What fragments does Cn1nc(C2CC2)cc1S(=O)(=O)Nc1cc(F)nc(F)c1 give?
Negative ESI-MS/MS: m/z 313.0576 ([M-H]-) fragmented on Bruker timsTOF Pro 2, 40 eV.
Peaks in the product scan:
107.062:4[C6H7N2-] 121.077:7[C7H9N2-] 122.048:5 127.011:13[C5HF2N2-] 128.019:100 167.030:6 175.987:4[C5H2F2N2OS-] 209.084:9 233.065:19 234.073:33 249.097:29 313.058:85[C12H11F2N4O2S-]
CCS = 165.5
